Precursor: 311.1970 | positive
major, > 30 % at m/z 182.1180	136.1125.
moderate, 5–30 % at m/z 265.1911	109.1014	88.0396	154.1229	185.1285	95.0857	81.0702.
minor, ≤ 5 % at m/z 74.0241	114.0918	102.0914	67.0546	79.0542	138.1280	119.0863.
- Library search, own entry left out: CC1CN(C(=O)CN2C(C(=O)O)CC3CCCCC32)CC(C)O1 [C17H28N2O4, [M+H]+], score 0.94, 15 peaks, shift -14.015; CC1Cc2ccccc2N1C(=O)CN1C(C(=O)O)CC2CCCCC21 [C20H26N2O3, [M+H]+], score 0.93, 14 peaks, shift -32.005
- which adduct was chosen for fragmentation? [M+H]+
- Possible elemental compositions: C16H26N2O4 (+1.5 ppm), C10H27N6O3P (+4.8 ppm), C14H31FN2S2 (-5.0 ppm), C16H27ClN4 (-8.7 ppm); 21 CHNOPSFCl formulas within 10 ppm
- MolecularFormula: C16H26N2O4
- Elucidated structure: CC1CN(C(=O)CN2C(C(=O)O)CC3CCCCC32)CCO1
- MS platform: Bruker timsTOF Pro 2
- Collision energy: 40 eV
- CCS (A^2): 175.5
